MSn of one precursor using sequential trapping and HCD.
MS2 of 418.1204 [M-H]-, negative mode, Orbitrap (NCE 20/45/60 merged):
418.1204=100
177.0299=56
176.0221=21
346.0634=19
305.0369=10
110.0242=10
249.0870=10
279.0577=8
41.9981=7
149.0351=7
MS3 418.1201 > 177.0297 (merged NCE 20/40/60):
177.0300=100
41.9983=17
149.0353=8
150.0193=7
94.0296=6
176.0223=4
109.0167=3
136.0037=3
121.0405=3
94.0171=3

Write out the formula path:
C20H18F2N3O5- -(C12H13F2NO2)-> C8H5N2O3-
{"formula": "C20H19F2N3O5", "class": "Pyridines and derivatives / Pyridinecarboxylic acids and derivatives", "name": "Dolutegravir", "smiles": "CC1CCOC2Cn3cc(C(=O)NCc4ccc(F)cc4F)c(=O)c(O)c3C(=O)N12"}
